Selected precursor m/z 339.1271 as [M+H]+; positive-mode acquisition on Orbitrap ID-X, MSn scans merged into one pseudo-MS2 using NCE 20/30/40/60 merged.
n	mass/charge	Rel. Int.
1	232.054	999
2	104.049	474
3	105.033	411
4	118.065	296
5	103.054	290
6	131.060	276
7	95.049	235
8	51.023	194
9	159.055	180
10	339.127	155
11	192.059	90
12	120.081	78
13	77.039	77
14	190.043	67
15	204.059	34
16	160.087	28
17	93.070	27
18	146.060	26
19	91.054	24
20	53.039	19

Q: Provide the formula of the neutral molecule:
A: C18H18N4OS
Q: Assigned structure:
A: Cc1ccc(NC(=O)CSc2nnc(-c3ccccc3)n2C)cc1
